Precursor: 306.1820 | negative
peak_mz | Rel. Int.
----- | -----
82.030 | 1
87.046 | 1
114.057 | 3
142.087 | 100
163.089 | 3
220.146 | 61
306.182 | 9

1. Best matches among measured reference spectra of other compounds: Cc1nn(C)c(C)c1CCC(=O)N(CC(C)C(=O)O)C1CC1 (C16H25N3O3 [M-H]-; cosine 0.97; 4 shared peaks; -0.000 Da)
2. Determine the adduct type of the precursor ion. [M-H]-
3. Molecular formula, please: C16H25N3O3
4. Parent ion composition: C16H24N3O3-
5. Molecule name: 3-[N-cyclopropyl-2-(1,3,5-trimethyl-1H-pyrazol-4-yl)propanamido]-2-methylpropanoic acid
6. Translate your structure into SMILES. Cc1nn(C)c(C)c1C(C)C(=O)N(CC(C)C(=O)O)C1CC1
7. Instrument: Bruker timsTOF Pro 2
8. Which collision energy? 20/40/60 eV combined
9. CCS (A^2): 175.7
